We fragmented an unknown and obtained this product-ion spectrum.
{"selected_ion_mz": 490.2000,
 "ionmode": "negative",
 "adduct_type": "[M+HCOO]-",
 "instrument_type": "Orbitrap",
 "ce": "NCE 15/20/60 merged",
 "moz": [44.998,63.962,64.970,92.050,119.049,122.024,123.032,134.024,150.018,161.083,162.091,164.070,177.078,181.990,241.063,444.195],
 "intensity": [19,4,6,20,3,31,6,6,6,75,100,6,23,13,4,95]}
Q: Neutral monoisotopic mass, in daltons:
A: 445.2035
Q: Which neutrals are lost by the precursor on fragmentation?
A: CH2O2 (formic acid from the adduct) to 444.195
Q: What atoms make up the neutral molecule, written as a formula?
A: C23H31N3O4S
Q: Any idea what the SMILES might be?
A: CC(C)C(=O)Nc1ccc(S(=O)(=O)NCCCN2CCOC(c3ccccc3)C2)cc1
